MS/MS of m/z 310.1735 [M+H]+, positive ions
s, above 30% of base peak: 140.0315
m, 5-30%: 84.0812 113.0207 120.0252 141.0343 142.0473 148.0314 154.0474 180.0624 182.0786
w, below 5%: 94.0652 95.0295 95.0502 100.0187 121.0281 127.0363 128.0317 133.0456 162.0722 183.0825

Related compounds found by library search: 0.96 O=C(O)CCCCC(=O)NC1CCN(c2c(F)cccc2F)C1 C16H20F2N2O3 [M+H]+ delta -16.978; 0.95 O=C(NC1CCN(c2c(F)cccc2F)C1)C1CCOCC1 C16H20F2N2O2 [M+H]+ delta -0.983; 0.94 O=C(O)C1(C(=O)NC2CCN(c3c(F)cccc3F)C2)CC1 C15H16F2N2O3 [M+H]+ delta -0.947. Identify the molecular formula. C16H21F2N3O. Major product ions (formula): 182.0786 C10H10F2N+; 180.0624 C10H8F2N+; 154.0474 C8H6F2N+; 142.0473 C7H6F2N+; 140.0315 C7H4F2N+; 127.0363 C7H5F2+; 113.0207 C6H3F2+; 84.0812 C5H10N+. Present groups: amide; primary amine; aniline nitrogen; benzene ring; pyrrolidine; aryl fluoride. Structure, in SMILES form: NC1CCCC1C(=O)NC1CCN(c2c(F)cccc2F)C1. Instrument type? Bruker timsTOF Pro 2. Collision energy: 60 eV.
